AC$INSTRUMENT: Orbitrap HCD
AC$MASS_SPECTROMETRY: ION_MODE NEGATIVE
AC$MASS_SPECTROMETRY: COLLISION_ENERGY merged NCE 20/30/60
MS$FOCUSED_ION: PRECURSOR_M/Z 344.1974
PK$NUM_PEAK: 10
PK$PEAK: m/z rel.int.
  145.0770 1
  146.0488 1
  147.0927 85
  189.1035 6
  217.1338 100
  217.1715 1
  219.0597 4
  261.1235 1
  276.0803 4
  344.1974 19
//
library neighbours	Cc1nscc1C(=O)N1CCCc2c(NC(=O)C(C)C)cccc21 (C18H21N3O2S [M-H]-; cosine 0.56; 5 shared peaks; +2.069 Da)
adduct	[M-H]-
neutral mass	345.2052
candidate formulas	C9H25F2N9O3 (-0.5 ppm), C14H28ClN7O (+0.8 ppm), C19H27N3O3 (-1.6 ppm), C14H27F4N3O2 (+2.1 ppm), C19H30ClF2N (+3.5 ppm); 15 CHNOPSFCl formulas within 5 ppm
formula	C19H27N3O3
groups	amide, urea, benzene ring
smiles	CC(C)C(=O)N1CCCc2ccc(NC(=O)NCC3CCCO3)cc21
